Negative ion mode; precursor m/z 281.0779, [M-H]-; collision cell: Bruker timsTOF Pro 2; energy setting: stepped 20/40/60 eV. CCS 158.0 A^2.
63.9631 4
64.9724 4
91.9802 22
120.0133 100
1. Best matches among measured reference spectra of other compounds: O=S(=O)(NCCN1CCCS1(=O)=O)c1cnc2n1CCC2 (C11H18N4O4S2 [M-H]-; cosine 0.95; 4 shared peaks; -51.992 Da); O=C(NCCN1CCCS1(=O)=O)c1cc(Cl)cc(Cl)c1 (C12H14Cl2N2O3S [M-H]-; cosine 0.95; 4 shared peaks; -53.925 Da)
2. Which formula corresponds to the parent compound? C10H16F2N2O3S
3. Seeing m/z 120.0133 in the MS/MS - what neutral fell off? C7H9F2NO
4. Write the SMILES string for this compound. CC1C(C(=O)NCCN2CCCS2(=O)=O)C1(F)F
5. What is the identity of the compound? N-[2-(1,1-dioxo-1lambda6,2-thiazolidin-2-yl)ethyl]-2,2-difluoro-3-methylcyclopropane-1-carboxamide
